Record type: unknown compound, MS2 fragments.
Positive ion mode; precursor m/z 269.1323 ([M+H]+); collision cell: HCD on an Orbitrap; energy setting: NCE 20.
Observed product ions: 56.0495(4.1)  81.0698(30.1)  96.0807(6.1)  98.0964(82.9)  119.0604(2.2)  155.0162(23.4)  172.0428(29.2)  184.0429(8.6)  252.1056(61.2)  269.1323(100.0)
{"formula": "C13H20N2O2S", "groups": "primary amine, sulfonamide, benzene ring", "smiles": "Cc1ccc(S(=O)(=O)NC2CCCCC2N)cc1"}
